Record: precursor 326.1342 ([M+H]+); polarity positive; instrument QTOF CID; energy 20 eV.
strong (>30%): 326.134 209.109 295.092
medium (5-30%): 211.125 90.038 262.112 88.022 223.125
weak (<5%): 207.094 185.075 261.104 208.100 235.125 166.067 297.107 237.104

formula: C15H20FN3O2S
smiles: N1(c2ccc(F)cc2OC)CCN(C(=O)C2CSCN2)CC1
name: 1-(4-fluoro-2-methoxyphenyl)-4-(1,3-thiazolidine-4-carbonyl)piperazine
